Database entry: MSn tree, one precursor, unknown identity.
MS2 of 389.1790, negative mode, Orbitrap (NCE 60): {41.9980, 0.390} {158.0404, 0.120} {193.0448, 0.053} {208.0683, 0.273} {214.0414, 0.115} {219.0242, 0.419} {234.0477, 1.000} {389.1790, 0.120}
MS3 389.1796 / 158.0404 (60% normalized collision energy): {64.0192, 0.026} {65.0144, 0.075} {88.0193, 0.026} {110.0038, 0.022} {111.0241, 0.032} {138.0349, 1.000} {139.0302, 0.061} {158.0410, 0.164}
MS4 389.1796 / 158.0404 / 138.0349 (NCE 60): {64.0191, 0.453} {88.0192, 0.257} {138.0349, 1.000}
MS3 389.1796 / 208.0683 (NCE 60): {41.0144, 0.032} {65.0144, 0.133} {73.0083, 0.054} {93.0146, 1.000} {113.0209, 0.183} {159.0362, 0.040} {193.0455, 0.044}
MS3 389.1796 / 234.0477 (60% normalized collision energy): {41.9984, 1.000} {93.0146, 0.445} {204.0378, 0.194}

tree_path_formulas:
C20H23F2N4O2-, minus C10H18FN3O2 gives C10H5FN-, minus FH gives C10H4N-
C20H23F2N4O2-, minus C10H15NO2 gives C10H8F2N3-
Adduct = [M-H]-
Formula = C20H24F2N4O2
Smiles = Cn1nc(-c2ccc(F)cc2F)cc1NC(=O)N1CCCC2(CCOCC2)C1
